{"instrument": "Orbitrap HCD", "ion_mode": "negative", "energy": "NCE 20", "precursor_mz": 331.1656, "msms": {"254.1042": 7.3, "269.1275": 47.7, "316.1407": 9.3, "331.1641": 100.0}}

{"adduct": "[M-H]-", "formula": "C18H24N2O4", "smiles": "COc1ccc2cc(C(=O)NCC3(OCCO)CCCC3)[nH]c2c1"}
